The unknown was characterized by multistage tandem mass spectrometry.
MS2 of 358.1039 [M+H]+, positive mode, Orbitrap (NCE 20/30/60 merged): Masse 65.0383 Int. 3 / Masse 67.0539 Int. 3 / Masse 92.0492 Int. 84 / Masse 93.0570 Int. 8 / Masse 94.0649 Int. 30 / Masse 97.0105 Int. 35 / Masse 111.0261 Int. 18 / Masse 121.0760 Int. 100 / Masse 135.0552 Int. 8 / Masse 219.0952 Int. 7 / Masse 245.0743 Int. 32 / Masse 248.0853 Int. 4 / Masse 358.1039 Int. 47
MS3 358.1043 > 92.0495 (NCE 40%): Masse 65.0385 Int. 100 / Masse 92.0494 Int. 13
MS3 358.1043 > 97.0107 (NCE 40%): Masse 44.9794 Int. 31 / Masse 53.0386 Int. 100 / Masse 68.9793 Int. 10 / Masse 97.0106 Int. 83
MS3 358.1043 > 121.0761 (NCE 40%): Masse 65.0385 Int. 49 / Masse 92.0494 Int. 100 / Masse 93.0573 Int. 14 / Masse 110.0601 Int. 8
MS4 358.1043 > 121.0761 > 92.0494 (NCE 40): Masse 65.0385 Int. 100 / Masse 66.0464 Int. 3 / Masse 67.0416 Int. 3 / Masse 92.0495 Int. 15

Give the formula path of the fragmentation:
C18H20N3OS2+ -(C12H14N2OS2)-> C6H6N+
C18H20N3OS2+ -(C13H15N3OS)-> C5H5S+
C18H20N3OS2+ -(C11H11NOS2)-> C7H9N2+ -(CH3N)-> C6H6N+
{"formula": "C18H19N3OS2", "smiles": "C(c1cccnc1)N(CCc1cccs1)C(=O)NCc1cccs1"}
